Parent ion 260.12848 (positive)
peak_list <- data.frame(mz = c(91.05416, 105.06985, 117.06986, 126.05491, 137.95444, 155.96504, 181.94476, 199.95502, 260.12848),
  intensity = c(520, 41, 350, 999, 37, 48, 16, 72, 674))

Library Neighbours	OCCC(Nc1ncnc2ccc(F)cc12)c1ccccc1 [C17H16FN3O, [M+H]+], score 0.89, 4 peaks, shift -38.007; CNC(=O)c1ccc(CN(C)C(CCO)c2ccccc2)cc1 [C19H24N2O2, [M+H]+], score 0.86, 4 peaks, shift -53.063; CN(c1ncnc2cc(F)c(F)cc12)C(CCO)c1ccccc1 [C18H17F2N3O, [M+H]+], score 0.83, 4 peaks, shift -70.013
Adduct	[M+H]+
Neutral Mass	259.1208
Formula	C15H17NO3
Diagnostic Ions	91.05416 = benzyl/tropylium
Groups	alcohol, benzene ring, pyridine
Smiles	C(c1ccccc1)C(CO)n1ccc(=O)c(O)c1C
Instrument	Orbitrap ID-X
Collision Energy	NCE 20%
